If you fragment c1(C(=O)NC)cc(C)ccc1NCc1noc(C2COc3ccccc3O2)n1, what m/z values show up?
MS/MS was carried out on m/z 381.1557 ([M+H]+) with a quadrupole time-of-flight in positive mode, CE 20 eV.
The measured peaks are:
mz,intensity,formula
135.046,5,C8H7O2+
145.077,4,C9H9N2+
146.061,40,C9H8NO+
177.103,100,C10H13N2O+
188.083,7,C10H10N3O+
322.120,4,C18H16N3O3+
324.136,9,C18H18N3O3+
350.115,29,C19H16N3O4+
Ion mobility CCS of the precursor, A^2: 182.0
